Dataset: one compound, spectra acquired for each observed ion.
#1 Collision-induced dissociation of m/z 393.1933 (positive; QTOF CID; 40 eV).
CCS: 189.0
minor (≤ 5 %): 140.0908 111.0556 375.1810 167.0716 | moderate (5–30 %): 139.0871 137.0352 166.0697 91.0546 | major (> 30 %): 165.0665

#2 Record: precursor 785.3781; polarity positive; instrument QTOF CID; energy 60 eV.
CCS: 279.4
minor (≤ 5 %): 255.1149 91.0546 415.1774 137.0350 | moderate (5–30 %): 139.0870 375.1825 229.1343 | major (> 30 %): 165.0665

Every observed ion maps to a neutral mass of 392.1860 from 393.1933 as [M+H]+; 392.1854 from 785.3781 as [2M+H]+.
What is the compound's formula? C22H24N4O3
Determine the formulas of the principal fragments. from the [M+H]+ precursor, 165.0665 C8H9N2O2+; 139.0871 C7H11N2O+; 137.0352 C6H5N2O2+; 91.0546 C7H7+
Identify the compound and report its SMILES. CCn1ccc(=O)c(NC(=O)C2CCOC2c2cnn(Cc3ccccc3)c2)c1
